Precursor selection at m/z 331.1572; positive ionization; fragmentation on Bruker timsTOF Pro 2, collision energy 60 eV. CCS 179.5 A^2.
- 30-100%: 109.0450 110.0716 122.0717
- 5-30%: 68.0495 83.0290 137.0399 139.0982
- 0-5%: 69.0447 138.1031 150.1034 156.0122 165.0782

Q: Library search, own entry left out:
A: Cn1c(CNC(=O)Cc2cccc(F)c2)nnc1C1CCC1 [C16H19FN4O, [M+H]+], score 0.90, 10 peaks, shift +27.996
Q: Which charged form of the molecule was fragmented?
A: [M+H]+
Q: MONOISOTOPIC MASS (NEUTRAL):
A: 330.1492
Q: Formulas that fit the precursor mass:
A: C18H23N2O2P (+0.6 ppm), C17H19FN4O2 (+2.2 ppm), C9H23FN6O4S (+4.2 ppm); 50 CHNOPSFCl formulas within 10 ppm
Q: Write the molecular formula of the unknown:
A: C17H19FN4O2
Q: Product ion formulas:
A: 122.0717 C6H8N3+, 110.0716 C5H8N3+, 109.0450 C7H6F+
Q: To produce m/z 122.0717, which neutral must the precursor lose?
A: C11H12FNO2
Q: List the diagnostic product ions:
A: 109.0450 = fluorobenzyl
Q: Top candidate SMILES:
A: C(NC(=O)C1Cc2cccc(F)c2O1)c1nnc(C2CCC2)n1C
